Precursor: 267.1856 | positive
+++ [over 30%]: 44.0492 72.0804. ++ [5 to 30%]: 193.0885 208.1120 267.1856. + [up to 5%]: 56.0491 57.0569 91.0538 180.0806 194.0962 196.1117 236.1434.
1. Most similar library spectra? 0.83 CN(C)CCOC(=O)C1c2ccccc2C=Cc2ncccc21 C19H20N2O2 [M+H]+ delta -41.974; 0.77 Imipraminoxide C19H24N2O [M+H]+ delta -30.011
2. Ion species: [M+H]+
3. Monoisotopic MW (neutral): 266.1783
4. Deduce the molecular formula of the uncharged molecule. C18H22N2
5. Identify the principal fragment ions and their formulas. 236.1434 C17H18N+; 208.1120 C15H14N+; 193.0885 C14H11N+; 72.0804 C4H10N+; 57.0569 C3H7N+; 44.0492 C2H6N+
6. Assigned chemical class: Benzazepines / Dibenzazepines
7. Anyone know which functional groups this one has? secondary amine, aniline nitrogen, benzene ring
8. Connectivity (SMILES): c1ccc2c(c1)N(CCCNC)c1ccccc1CC2
9. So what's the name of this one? desipramine
10. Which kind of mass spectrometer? Orbitrap ID-X
11. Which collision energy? NCE 20/30/60 merged
